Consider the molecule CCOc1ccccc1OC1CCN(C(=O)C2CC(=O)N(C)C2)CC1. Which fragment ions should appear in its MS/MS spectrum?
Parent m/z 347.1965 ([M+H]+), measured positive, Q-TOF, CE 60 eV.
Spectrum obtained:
M/Z | relative abundance | Annotation
:-: | :-: | :-:
67.0551 | 5 | C5H7+
68.0497 | 4 | C4H6N+
70.0653 | 3 | C4H8N+
80.0498 | 8 | C5H6N+
82.0651 | 21 | C5H8N+
84.0444 | 5 | C4H6NO+
84.0809 | 100 | C5H10N+
91.0547 | 3 | C7H7+
93.0336 | 8 | C6H5O+
94.0656 | 3 | C6H8N+
96.0810 | 13 | C6H10N+
97.0521 | 7 | C5H7NO+
98.0604 | 36 | C5H8NO+
138.0914 | 17 | C8H12NO+
154.0054 | 7 | 
166.0057 | 3 | 
194.0354 | 4 | 
206.0367 | 11 | 
208.0344 | 6 | 
Collision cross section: 174.4
